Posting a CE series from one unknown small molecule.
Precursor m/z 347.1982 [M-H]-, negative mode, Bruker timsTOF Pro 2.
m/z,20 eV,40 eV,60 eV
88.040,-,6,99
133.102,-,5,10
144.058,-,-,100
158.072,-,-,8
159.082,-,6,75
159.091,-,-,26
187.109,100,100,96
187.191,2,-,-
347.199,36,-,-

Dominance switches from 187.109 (C8H15N2O3-) to 144.058 (C10H8O-) across the collision energy range.
1. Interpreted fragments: 187.109 C8H15N2O3-, 159.082 C11H11O-, 144.058 C10H8O-, 133.102 C10H13-, 88.040 C3H6NO2-
2. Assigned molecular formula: C19H28N2O4
3. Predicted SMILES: Cc1cc(C)c(CC(=O)N2CCOC(CN(C)CC(=O)O)C2)c(C)c1
